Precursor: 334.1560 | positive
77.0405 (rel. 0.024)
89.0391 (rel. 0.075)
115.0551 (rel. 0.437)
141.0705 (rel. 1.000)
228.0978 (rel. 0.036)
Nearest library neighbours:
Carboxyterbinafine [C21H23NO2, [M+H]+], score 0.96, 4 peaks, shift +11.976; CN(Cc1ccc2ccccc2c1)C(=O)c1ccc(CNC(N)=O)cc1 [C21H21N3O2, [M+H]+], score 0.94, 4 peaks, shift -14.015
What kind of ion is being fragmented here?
[M+H]+
Neutral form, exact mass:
333.1477
Which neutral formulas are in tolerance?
C17H20FN3O3 (-0.4 ppm), C20H19N3O2 (+3.0 ppm), C9H25ClFN7OS (-8.0 ppm); 47 CHNOPSFCl formulas within 10 ppm
What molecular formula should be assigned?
C20H19N3O2
Which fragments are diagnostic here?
77.0405 = phenyl
Proposed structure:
NC(=O)c1cccc(CNC(=O)NCc2ccc3ccccc3c2)c1
Instrument:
Bruker timsTOF Pro 2
CE:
60 eV
Collision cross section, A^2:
244.1
